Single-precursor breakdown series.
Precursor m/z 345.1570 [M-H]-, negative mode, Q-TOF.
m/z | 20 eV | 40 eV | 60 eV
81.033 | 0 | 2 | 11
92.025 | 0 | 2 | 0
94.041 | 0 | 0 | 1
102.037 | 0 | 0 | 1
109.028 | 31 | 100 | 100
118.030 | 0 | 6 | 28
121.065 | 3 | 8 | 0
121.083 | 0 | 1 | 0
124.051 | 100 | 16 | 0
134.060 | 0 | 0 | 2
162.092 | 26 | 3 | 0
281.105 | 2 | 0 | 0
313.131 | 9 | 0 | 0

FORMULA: C17H22N4O4
SMILES: CCOc1ccc(C(COC)NC(=O)Nc2cncnc2OC)cc1
